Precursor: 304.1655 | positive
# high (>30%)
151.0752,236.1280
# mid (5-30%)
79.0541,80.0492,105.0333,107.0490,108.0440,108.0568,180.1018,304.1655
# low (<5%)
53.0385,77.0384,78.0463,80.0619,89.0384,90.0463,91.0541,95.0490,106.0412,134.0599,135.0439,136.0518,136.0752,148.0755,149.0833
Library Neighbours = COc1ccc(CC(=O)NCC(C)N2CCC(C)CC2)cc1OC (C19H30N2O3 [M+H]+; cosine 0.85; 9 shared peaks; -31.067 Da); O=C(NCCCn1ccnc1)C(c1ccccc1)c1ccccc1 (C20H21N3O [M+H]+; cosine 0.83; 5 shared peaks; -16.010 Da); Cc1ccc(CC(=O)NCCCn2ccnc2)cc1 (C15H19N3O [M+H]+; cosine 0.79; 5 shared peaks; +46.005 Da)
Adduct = [M+H]+
Formula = C16H21N3O3
Diagnostic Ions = 107.0490 = hydroxybenzyl, 91.0541 = benzyl/tropylium
Smiles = COc1ccc(CC(=O)NCCCn2ccnc2)cc1OC
Instrument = Orbitrap ID-X, MSn scans merged into one pseudo-MS2
Collision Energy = merged NCE 20/30/40/60
